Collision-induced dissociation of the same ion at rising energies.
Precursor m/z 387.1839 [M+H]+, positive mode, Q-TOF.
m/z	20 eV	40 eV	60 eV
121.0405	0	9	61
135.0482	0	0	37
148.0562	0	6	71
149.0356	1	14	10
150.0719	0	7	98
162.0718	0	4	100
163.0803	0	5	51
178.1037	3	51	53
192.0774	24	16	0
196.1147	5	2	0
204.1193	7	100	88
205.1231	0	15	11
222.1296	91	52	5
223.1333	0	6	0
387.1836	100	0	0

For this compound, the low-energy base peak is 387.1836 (C20H24FN4O3+) and the high-energy base peak is 162.0718 (C10H9FN+).
{"formula": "C20H23FN4O3", "name": "N2-{1-[5-fluoro-2-(4-hydroxypiperidin-1-yl)phenyl]ethyl}pyridine-2,5-dicarboxamide", "smiles": "CC(NC(=O)c1ccc(C(N)=O)cn1)c1cc(F)ccc1N1CCC(O)CC1"}
